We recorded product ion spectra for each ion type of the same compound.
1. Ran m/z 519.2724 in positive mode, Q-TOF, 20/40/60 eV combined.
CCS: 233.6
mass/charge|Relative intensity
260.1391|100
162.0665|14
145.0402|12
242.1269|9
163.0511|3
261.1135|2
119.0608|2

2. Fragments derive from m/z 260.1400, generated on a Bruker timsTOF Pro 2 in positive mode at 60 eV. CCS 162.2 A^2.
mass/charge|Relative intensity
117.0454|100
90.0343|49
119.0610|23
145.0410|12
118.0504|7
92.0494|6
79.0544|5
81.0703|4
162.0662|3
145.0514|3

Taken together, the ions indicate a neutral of 259.1326 from 519.2724 as [2M+H]+, 259.1327 from 260.1400 as [M+H]+.
{"formula": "C14H17N3O2", "fragments": "from the [2M+H]+ precursor, 260.1391 C14H18N3O2+; 242.1269 C14H16N3O+; 162.0665 C8H8N3O+; 145.0402 C8H5N2O+", "smiles": "O=C(NC1CCCC(O)C1)c1ccc2[nH]cnc2c1"}
